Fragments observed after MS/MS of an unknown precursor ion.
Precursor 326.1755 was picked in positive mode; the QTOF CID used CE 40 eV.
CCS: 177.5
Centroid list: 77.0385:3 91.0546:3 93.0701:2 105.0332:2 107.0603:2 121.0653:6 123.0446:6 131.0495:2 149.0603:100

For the [M+H]+ case the neutral comes to 326.1755 - 1.0073 = 325.1682 Da.
Formula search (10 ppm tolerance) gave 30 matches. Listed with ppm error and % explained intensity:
C20H23NO3 +1.3 ppm, 97%
C14H24N5O2P +4.5 ppm, 99%
C13H20FN7O2 +6.1 ppm, 98%
Candidate C20H23NO3 preferred (+1.3 ppm, RDBE 10); candidates such as C14H24N5O2P achieve the same coverage only with more heteroatom kinds.
So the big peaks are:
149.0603 C9H9O2+, loss of C11H15NO
123.0446 C7H7O2+, loss of C13H17NO
121.0653 C8H9O+, loss of C12H15NO2
Bond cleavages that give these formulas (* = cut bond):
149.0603 *Cc1ccc2c(c1)OCCO2
121.0653 *COC(*)c1ccccc1
Compound: c1ccc(C2OCCC2CNCc2ccc3c(c2)OCCO3)cc1; Formula: C20H23NO3
Can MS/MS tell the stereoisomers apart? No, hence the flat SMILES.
